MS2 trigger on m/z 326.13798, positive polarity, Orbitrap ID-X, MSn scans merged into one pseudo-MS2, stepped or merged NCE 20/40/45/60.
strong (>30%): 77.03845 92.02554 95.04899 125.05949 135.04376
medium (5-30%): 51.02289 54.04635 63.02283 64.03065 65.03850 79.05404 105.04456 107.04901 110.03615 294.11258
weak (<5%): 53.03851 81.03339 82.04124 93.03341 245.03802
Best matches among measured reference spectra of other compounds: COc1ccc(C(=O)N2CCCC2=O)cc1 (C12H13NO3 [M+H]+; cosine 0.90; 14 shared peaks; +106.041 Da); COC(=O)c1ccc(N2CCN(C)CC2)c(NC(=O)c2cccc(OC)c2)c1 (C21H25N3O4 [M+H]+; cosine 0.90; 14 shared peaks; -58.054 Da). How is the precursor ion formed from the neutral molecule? [M+H]+. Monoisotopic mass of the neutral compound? 325.1314. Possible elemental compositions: C7H19F4N7OS (-0.3 ppm), C9H17F2N7O4 (-0.9 ppm), C20H20FNS (+2.0 ppm), C19H19NO4 (-2.2 ppm), C12H24FN3O2S2 (+4.0 ppm); 23 CHNOPSFCl formulas within 5 ppm. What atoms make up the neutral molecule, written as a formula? C19H19NO4. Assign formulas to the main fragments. 135.04376 C8H7O2+; 92.02554 C6H4O+; 77.03845 C6H5+. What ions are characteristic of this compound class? 135.04376 = methylenedioxybenzyl or methoxybenzoyl, 77.03845 = phenyl. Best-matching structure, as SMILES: COc1cccc(C(=O)NCC(OC)c2cc3ccccc3o2)c1. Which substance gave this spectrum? N-[2-(1-benzofuran-2-yl)-2-methoxyethyl]-3-methoxybenzamide.
